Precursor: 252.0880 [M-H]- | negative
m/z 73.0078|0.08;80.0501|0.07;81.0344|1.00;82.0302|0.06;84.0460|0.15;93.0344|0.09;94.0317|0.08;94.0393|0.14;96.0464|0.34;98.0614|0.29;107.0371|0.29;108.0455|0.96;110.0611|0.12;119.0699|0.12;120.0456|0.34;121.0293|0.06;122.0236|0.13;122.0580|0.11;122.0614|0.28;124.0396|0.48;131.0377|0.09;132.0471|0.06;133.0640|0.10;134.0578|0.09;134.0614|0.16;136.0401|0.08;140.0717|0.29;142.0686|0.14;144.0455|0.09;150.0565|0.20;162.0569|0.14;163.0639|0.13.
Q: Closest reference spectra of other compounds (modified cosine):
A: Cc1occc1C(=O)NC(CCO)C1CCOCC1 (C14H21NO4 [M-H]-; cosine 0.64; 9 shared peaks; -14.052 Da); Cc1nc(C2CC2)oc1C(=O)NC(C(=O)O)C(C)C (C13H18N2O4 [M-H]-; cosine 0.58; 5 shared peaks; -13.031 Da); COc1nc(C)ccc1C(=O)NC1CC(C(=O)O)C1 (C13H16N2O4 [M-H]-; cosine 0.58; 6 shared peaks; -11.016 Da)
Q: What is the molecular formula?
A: C12H15NO5
Q: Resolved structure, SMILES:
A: Cc1occc1C(=O)N1CCCC(O)(C(=O)O)C1
Q: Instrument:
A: Bruker timsTOF Pro 2
Q: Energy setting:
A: 60 eV
Q: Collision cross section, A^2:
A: 157.4
